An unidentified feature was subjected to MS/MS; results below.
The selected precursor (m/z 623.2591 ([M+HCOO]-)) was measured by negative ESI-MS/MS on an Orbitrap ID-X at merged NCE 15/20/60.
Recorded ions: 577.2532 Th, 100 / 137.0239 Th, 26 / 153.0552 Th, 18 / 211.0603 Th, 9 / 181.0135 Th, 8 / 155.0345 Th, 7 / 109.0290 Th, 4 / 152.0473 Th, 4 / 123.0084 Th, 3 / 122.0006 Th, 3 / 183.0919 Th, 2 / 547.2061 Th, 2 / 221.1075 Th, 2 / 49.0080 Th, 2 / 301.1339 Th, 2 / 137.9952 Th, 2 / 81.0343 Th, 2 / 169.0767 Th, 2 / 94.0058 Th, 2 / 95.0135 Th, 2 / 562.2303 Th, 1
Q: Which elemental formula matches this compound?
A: C32H38N2O8
Q: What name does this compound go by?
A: Deserpidine
Q: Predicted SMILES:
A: COC(=O)C1C2CC3c4[nH]c5ccccc5c4CCN3CC2CC(OC(=O)c2cc(OC)c(OC)c(OC)c2)C1OC
